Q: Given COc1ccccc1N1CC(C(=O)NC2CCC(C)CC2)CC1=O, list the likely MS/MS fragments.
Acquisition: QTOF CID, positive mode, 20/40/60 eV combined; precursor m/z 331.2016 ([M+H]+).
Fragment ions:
ions = [(93.0583,0.03,"C6H7N+"),(120.0454,0.34,"C7H6NO+"),(121.0532,0.40,"C7H7NO+"),(136.0769,1.00,"C8H10NO+"),(196.1342,0.11,"C11H18NO2+"),(235.1088,0.03,"C12H15N2O3+"),(331.2024,0.44,"C19H27N2O3+")]
Collision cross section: 186.6
